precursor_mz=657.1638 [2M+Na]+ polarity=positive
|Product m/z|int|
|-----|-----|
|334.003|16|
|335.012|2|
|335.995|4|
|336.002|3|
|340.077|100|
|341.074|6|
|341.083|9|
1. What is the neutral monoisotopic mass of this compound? 317.0875
2. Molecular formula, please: C14H14F3NO4
3. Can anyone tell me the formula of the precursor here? C28H28F6N2NaO8+
4. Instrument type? Bruker timsTOF Pro 2
5. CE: 20/40/60 eV combined
6. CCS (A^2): 224.8
